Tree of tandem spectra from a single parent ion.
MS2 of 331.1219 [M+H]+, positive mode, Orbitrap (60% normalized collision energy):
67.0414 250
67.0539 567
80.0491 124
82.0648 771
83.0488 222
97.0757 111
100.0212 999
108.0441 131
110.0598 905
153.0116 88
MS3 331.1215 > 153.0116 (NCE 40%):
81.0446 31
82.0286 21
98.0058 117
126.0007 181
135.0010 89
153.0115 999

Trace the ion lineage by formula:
C16H19N4O2S+ -(C10H14N2O)-> C6H5N2OS+
Formula: C16H18N4O2S
Smiles: Cc1cc(C)n(C(CNC(=O)Nc2cccs2)c2ccco2)n1
